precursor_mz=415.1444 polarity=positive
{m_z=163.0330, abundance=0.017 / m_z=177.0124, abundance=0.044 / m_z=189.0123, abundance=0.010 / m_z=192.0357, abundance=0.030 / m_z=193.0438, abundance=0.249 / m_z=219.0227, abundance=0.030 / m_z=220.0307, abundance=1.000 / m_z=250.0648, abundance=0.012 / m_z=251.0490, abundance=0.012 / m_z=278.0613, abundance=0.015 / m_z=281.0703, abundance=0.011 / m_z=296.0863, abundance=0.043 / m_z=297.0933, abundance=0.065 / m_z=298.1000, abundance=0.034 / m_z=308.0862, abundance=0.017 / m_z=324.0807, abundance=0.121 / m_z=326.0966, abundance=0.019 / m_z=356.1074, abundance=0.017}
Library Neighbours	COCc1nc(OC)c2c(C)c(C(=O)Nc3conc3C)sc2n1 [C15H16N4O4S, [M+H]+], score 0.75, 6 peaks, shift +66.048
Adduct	[M+H]+
Candidate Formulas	C20H20ClFN6O (0.0 ppm), C20H22N4O4S (+2.3 ppm), C22H20F2N2O4 (-4.8 ppm), C17H24Cl2N6O2 (+8.1 ppm); 188 CHNOPSFCl formulas within 10 ppm
Formula	C20H22N4O4S
Fragments	324.0807 C17H14N3O2S+, 298.1000 C16H16N3OS+, 296.0863 C16H14N3OS+, 193.0438 C9H9N2OS+, 177.0124 C8H5N2OS+
Groups	amide; methoxy; benzene ring; thiophene; pyrimidine
Smiles	CNC(=O)C(NC(=O)c1sc2nc(COC)nc(OC)c2c1C)c1ccccc1
Instrument	Bruker timsTOF Pro 2
Collision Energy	40 eV
Ccs	204.4
